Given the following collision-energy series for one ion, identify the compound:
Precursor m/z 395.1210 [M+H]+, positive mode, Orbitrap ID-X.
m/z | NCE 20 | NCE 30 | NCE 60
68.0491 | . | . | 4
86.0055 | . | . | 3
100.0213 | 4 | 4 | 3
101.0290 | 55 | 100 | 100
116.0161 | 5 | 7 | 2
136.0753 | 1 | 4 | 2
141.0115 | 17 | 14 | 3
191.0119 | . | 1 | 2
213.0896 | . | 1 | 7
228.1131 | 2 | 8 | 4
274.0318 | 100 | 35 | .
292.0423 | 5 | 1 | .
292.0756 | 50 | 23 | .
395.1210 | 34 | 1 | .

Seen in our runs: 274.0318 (C9H12N3O3S2+) tops the low-energy scan, 101.0290 (C4H7NS+) tops the high-energy scan.
- Which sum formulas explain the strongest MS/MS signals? 292.0756 C13H14N3O3S+; 274.0318 C9H12N3O3S2+; 101.0290 C4H7NS+
- Which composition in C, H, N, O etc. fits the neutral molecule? C17H22N4O3S2
- Proposed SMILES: Cc1cc(C)cc(NC(=O)c2cn(C)nc2S(=O)(=O)N2CCSCC2)c1
- Compound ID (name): N-(3,5-DIMETHYLPHENYL)-1-METHYL-3-(THIOMORPHOLINE-4-SULFONYL)-1H-PYRAZOLE-4-CARBOXAMIDE
